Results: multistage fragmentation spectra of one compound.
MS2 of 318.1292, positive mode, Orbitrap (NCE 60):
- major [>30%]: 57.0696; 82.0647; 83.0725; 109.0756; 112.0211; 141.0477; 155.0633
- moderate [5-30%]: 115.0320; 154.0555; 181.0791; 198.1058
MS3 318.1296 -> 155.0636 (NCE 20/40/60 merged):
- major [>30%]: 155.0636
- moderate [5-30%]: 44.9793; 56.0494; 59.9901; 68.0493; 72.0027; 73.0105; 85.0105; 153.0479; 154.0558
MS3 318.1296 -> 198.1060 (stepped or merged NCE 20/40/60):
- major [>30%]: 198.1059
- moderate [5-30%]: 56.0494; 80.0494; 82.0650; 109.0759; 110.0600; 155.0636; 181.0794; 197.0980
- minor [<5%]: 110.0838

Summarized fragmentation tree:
C13H24N3O2S2+ -(C6H13NO2S)-> C7H11N2S+
C13H24N3O2S2+ -(C4H8O2S)-> C9H16N3S+
Q: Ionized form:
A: [M+H]+
Q: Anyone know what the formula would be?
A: C13H23N3O2S2
Q: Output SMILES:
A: CCCCS(=O)(=O)N1CCC(c2nnc(CC)s2)CC1
